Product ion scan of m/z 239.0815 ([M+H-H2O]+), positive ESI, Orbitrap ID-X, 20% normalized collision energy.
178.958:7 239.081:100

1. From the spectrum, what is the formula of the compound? C14H12N2O3
